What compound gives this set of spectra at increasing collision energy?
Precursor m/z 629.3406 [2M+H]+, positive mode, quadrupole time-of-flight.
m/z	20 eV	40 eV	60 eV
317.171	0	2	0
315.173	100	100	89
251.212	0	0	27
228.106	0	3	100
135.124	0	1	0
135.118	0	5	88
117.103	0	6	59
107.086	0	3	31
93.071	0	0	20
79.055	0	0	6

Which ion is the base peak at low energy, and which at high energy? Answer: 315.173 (C15H27N2O3S+) and 228.106 (C11H18NO2S+), respectively.
1. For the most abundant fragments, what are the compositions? 315.173 C15H27N2O3S+, 251.212 C15H27N2O+, 228.106 C11H18NO2S+, 135.118 C10H15+, 117.103 C5H13N2O+, 107.086 C8H11+, 93.071 C7H9+
2. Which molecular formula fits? C15H26N2O3S
3. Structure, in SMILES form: CCCNC(=O)CN1C2CC3CCC2(CS1(=O)=O)C3(C)C
